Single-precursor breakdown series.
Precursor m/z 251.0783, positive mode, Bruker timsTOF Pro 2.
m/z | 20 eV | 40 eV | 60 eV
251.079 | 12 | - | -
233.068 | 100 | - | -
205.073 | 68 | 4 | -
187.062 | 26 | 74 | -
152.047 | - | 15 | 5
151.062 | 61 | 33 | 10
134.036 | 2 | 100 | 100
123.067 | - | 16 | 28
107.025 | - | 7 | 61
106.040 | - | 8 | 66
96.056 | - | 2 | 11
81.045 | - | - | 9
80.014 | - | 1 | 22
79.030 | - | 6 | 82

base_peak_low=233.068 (C10H9N4O3+); base_peak_high=134.036 (C6H4N3O+)
- Which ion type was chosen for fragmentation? [M+H]+
- Major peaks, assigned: 233.068 C10H9N4O3+, 205.073 C9H9N4O2+, 187.062 C9H7N4O+, 151.062 C6H7N4O+, 134.036 C6H4N3O+, 123.067 C5H7N4+, 106.040 C5H4N3+, 80.014 C4H2NO+
- Which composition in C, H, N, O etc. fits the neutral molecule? C10H10N4O4
- Structure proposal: C(=O)(O)CCC(=O)Nc1ccc2[nH]c(=O)[nH]c2n1
